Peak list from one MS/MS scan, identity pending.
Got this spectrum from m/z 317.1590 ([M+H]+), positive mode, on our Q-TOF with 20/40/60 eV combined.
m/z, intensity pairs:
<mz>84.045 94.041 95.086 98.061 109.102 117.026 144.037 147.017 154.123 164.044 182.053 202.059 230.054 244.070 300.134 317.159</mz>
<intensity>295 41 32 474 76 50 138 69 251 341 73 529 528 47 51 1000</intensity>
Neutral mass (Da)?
316.1511
Give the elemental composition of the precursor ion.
C14H20F3N4O+
Assign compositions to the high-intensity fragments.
230.054 C9H7F3N3O+, 202.059 C8H7F3N3+, 164.044 C5H5F3N3+, 98.061 C5H8NO+, 84.045 C4H6NO+
Which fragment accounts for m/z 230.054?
C9H7F3N3O+
How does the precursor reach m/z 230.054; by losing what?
C5H13N
What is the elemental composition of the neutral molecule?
C14H19F3N4O
Rings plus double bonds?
6
Which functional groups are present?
lactam; aniline nitrogen; pyrimidine; trifluoromethyl
Resolved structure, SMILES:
CC(C)(C)C1NC(=O)CCC1Nc1nccc(C(F)(F)F)n1
